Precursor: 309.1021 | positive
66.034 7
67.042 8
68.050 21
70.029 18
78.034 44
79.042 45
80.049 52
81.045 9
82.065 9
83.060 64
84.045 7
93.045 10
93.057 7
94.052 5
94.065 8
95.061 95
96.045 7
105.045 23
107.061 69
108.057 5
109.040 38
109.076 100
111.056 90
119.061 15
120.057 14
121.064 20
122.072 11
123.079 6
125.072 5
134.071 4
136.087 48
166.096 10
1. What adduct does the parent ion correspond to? [M+H]+
2. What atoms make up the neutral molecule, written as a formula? C13H16N4O3S
3. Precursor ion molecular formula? C13H17N4O3S+
4. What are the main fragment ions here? 136.087 C7H10N3+; 111.056 C5H7N2O+; 109.076 C6H9N2+; 107.061 C6H7N2+; 95.061 C5H7N2+; 83.060 C4H7N2+; 80.049 C5H6N+; 79.042 C5H5N+
5. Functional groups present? sulfonamide; pyridine; morpholine; pyrazole
6. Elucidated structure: Cn1cc(C2CN(S(=O)(=O)c3cccnc3)CCO2)cn1
7. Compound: 2-(1-methyl-1H-pyrazol-4-yl)-4-(pyridine-3-sulfonyl)morpholine
8. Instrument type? Bruker timsTOF Pro 2
9. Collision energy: 60 eV
10. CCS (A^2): 169.8
